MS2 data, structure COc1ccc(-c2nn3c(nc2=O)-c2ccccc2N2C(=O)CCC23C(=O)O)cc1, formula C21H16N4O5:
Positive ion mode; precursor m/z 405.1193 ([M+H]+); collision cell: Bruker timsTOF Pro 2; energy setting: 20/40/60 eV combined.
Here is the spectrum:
strong (>30%): 157.077 333.135 361.130 405.121
medium (5-30%): 77.039 107.050 129.046 130.066 134.061 142.054 149.072 155.061 172.088 185.071 200.082 262.119 303.116 305.141
weak (<5%): 144.082 290.117
CCS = 193.1
